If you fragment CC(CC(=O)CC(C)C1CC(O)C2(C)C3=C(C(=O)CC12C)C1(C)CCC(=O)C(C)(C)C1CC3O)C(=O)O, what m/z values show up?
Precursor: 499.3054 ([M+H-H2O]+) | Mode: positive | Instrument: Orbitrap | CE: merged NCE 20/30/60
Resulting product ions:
strong (>30%): 119.049 [C8H7O+] 69.033 [C4H5O+] 125.096 [C8H13O+] 499.308 [C30H43O6+] 175.076 [C11H11O2+] 97.065 [C6H9O+] 231.139 [C15H19O2+] 93.070 [C7H9+]
